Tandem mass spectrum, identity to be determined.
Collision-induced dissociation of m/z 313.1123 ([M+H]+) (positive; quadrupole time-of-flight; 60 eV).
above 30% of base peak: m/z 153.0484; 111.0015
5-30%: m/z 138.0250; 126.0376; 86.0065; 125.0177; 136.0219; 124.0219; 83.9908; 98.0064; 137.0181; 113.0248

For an [M+H]+ ion, the uncharged species has mass 313.1123 - 1.0073 = 312.1050 Da.
Elemental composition C16H16N4OS (+1.7 ppm, RDBE 11), picked from 51 formulas within 10 ppm.
Interpreting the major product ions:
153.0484 C7H9N2S+, loss of C9H8N2O
138.0250 C6H6N2S+, loss of C10H11N2O
136.0219 C7H6NS+, loss of C9H11N3O
126.0376 C6H8NS+, loss of C10H9N3O
125.0177 C5H5N2S+, loss of C11H12N2O
124.0219 C6H6NS+, loss of C10H11N3O
111.0015 C4H3N2S+, loss of C12H14N2O
86.0065 C3H4NS+, loss of C13H13N3O
83.9908 C3H2NS+, loss of C13H15N3O
Proposed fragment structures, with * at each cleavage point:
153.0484 *C1CCCN1c1nccs1
138.0250 *CCCN(*)c1nccs1
125.0177 *CCN(*)c1nccs1
111.0015 *CN(*)c1nccs1
The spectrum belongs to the C16H16N4OS compound c1c(C)cccc1-c1noc(C2CCCN2c2nccs2)n1.
